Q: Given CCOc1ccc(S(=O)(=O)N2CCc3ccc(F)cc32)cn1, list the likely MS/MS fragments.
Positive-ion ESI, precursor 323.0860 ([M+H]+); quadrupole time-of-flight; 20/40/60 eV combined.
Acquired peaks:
small peaks (below 5%): 76.020	112.040
mid-size peaks (5-30%): 77.027	109.046	123.069	188.038
big peaks (above 30% of base peak): 95.038	136.057	137.064	160.007	295.056	323.087
